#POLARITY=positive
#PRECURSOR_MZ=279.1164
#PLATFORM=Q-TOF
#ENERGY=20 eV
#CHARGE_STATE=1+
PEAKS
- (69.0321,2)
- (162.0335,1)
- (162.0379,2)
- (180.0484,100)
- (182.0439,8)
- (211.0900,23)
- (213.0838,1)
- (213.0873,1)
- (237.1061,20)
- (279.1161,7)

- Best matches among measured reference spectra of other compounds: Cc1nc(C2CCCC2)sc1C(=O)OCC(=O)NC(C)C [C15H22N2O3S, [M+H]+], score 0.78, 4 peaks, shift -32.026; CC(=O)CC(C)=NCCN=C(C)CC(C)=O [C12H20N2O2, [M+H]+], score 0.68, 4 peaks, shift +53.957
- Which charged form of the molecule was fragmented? [M+H-NH3]+
- Possible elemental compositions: C14H21N3O2S (+0.8 ppm), C22H17N (-1.4 ppm), C9H16F3N7O (-4.0 ppm), C13H26ClNO2S (-5.4 ppm), C10H17N9S (+9.9 ppm); 24 CHNOPSFCl formulas within 10 ppm
- What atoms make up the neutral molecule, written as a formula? C14H21N3O2S
- What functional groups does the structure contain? amide, thiazole
- Propose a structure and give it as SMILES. C1(c2ncsc2C(=O)N(C)C(C)CC(N)=O)CCCC1
